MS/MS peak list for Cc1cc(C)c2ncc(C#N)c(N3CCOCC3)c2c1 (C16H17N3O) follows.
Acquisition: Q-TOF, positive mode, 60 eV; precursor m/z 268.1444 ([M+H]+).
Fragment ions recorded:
128.0601 316
154.0657 325 C11H8N+
181.0768 839 C12H9N2+
182.0835 706 C12H10N2+
193.0665 305
195.0924 349 C13H11N2+
208.0880 999 C13H10N3+
Ion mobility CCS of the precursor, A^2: 162.3
